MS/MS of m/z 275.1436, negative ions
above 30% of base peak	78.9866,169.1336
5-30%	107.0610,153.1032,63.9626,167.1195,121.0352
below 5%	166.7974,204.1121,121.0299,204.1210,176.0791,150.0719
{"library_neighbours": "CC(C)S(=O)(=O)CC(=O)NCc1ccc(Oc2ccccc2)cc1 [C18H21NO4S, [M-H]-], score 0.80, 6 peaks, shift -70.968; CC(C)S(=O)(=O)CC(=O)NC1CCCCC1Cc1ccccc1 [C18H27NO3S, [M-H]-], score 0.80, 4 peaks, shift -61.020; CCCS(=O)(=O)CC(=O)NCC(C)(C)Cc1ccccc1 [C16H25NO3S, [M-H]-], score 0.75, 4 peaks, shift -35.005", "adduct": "[M-H]-", "neutral_mass": "276.1508", "formula": "C12H24N2O3S", "fragments": "169.1336 C9H17N2O-, 107.0610 C6H7N2-, 78.9866 CH3O2S-", "rdbe": "2", "smiles": "CC1CCCNC1CNC(=O)CS(=O)(=O)C(C)C", "instrument": "Bruker timsTOF Pro 2", "collision_energy": "40 eV", "ccs": "168.1"}
